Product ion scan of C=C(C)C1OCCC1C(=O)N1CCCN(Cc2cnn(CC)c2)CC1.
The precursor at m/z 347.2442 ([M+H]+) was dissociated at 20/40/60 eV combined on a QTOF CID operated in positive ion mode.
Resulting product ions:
strong (>30%): 81.045 [C4H5N2+] 109.076 [C6H9N2+]
medium (5-30%): 247.145
weak (<5%): 86.060 [C4H8NO+] 128.071 [C6H10NO2+] 137.060 [C8H9O2+] 227.103 237.161 [C13H21N2O2+] 329.234 [C19H29N4O+] 347.244 [C19H31N4O2+]
Ion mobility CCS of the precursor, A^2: 182.4
